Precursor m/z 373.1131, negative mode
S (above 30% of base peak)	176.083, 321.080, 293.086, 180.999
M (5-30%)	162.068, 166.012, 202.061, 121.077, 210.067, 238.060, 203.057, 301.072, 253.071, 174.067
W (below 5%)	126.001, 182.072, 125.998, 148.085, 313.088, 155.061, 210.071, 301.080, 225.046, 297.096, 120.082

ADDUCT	[M-H]-
CANDIDATE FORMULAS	C15H17F3N4O4 (+0.5 ppm), C13H19F5N4OS (+1.1 ppm), C13H28ClN2O4PS (+2.1 ppm); 117 CHNOPSFCl formulas within 10 ppm
FORMULA	C15H17F3N4O4
PRECURSOR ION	C15H16F3N4O4-
FRAGMENTS	321.080 C14H11F2N4O3-, 293.086 C13H11F2N4O2-, 253.071 C11H8F3N4-, 203.057 C9H7N4O2-, 202.061 C10H8N3O2-, 176.083 C9H10N3O-, 166.012 C5H3F3NO2-, 162.068 C8H8N3O-
SMILES	COC(=O)C(CC(F)(F)F)NC(=O)Cc1c(C)nc2cc(=O)[nH]n2c1C
INSTRUMENT	Bruker timsTOF Pro 2
COLLISION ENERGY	40 eV
CCS	180.7
